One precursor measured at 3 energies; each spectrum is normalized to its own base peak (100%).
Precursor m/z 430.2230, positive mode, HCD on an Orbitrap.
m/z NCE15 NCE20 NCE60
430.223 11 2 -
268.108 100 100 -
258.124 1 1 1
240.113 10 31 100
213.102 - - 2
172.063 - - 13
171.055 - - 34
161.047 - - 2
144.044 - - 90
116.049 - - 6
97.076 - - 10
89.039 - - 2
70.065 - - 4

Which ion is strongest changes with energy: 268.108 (C15H14N3O2+) at the low end, 240.113 (C14H14N3O+) at the high end.
By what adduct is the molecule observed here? [M+H]+. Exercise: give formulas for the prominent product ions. 268.108 C15H14N3O2+, 240.113 C14H14N3O+, 172.063 C10H8N2O+, 171.055 C10H7N2O+, 144.044 C9H6NO+. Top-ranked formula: C25H27N5O2. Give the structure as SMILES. CCCc1nnc(-c2cc3ccccc3n2CC(=O)N2CCN(c3ccccc3)CC2)o1.
